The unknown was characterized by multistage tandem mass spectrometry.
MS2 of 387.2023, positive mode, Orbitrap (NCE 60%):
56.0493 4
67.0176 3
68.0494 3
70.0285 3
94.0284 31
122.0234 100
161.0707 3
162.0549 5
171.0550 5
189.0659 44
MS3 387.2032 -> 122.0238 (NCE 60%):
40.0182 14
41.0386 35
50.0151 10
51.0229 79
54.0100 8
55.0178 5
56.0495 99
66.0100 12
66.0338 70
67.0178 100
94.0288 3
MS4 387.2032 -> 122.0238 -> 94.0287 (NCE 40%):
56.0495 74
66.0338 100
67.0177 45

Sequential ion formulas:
C20H27N4O4+ -(C14H23N3O2)-> C6H4NO2+ -(CO)-> C5H4NO+
{"adduct": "[M+H]+", "formula": "C20H26N4O4", "smiles": "CCc1nnc(C2CC(O)CN2C(=O)c2ccnc(OC3CCCCC3)c2)o1"}
